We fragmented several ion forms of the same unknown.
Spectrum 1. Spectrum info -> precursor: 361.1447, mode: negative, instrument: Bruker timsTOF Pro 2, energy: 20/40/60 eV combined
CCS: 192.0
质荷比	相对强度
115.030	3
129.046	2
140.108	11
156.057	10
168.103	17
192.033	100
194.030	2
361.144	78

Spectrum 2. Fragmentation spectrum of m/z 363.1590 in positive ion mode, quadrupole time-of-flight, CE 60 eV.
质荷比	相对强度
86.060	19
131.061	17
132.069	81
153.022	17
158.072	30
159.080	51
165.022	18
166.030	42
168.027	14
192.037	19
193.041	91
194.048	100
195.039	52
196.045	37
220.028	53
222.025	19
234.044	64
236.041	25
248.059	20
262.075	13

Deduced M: 362.1520 from 361.1447 as [M-H]-, 362.1517 from 363.1590 as [M+H]+.
Question: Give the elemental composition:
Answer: C18H23ClN4O2
Question: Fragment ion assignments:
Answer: from the [M-H]- precursor, 192.033 C9H7ClN3-, 168.103 C9H14NO2-, 156.057 C9H6N3-, 140.108 C8H14NO-
Question: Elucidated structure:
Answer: CC(C)(C)C(=O)NCCCC(=O)Nc1ccc(-n2ccnc2)c(Cl)c1
